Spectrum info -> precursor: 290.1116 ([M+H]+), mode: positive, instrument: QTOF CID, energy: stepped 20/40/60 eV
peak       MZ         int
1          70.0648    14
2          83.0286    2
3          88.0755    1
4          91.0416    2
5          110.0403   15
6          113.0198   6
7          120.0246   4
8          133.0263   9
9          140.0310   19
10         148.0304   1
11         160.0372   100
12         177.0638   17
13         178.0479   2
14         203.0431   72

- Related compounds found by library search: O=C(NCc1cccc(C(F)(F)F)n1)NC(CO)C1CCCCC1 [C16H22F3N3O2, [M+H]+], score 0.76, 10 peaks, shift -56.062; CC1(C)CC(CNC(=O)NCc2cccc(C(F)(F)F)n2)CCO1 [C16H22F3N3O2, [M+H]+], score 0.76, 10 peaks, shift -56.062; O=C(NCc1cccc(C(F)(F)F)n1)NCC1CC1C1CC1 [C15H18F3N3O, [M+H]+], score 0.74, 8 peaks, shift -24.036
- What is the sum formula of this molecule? C12H14F3N3O2
- Precursor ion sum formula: C12H15F3N3O2+
- Compound: 3-[(1R,2R)-2-(hydroxymethyl)cyclopropyl]-1-{[6-(trifluoromethyl)pyridin-2-yl]methyl}urea
- SMILES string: C(=O)(NCc1cccc(C(F)(F)F)n1)NC1CC1CO
